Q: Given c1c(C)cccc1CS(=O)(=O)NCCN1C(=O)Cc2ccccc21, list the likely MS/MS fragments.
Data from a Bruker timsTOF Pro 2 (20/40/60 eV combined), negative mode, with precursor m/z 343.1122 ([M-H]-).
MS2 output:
Abundant (above 30% of base peak): 132.0454 175.0879 343.1122 | Less abundant (5-30%): 78.9725 131.0372 144.0454 184.0436 279.1497 | Low abundance (below 5%): 116.0500 158.0607
